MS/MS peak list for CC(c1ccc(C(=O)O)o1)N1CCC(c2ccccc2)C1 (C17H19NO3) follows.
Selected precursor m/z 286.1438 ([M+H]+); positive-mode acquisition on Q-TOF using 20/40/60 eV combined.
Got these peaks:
93.0343 : 343
95.0501 : 82
131.0864 : 27
139.0396 : 999
148.1129 : 349
286.1441 : 34
